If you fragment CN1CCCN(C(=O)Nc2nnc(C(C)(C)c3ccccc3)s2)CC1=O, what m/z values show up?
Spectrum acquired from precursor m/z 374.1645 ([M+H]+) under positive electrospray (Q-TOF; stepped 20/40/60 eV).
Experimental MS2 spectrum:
- Dominant [> 30 %]: 129.103 / 246.070 / 119.086 / 374.165 / 91.055
- Intermediate [5–30 %]: 127.992 / 127.087 / 101.108 / 155.082 / 248.067
- Minor [≤ 5 %]: 168.023 / 70.066
